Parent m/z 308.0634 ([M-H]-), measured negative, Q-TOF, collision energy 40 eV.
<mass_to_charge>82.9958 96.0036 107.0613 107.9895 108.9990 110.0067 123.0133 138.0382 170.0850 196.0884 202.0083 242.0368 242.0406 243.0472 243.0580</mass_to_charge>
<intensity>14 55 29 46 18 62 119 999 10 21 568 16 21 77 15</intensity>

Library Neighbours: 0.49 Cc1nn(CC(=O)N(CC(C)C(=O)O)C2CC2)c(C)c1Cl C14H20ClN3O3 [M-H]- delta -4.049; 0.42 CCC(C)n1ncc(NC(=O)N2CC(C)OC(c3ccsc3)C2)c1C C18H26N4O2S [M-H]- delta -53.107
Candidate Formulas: C10H19Cl2F2NO3 (-1.1 ppm), C14H16ClN3OS (+1.3 ppm), C11H17ClFN3O2S (-2.4 ppm), C13H21Cl2NOS (-4.6 ppm), C16H17Cl2NO (+6.3 ppm); 60 CHNOPSFCl formulas within 10 ppm
Formula: C14H16ClN3OS
Groups: amide, thiophene, pyrazole, aryl chloride
Smiles: CCN(Cc1ccc(Cl)s1)C(=O)c1cc(C2CC2)[nH]n1
Name: N-[(5-chlorothiophen-2-yl)methyl]-5-cyclopropyl-N-ethyl-1H-pyrazole-3-carboxamide
